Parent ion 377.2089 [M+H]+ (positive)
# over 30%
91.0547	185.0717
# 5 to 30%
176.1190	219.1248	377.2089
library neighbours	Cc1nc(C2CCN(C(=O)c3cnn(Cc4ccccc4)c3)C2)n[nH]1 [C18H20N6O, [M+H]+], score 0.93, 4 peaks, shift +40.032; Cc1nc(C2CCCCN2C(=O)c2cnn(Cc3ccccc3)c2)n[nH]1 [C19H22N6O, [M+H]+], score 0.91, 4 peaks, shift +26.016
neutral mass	376.2012
candidate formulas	C21H24N6O (+1.2 ppm), C18H25FN6O2 (-1.8 ppm), C11H30FN6O5P (+4.5 ppm), C25H28O3 (-5.9 ppm), C11H27F3N8OS (+9.5 ppm); 61 CHNOPSFCl formulas within 10 ppm
formula	C21H24N6O
name	1-(1-benzyl-1H-pyrazole-4-carbonyl)-3-{5H,6H,7H-pyrrolo[2,1-c][1,2,4]triazol-3-yl}piperidine
smiles	O=C(c1cnn(Cc2ccccc2)c1)N1CCCC(c2nnc3n2CCC3)C1
instrument	Bruker timsTOF Pro 2
collision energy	40 eV
ccs	197.9
